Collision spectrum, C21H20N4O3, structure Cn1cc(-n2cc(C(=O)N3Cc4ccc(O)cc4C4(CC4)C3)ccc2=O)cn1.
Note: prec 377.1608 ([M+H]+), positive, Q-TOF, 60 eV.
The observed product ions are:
95.061 37
108.056 100
122.072 37
146.066 84
147.057 46
150.067 72
159.069 96
174.067 88
CCS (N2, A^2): 196.0
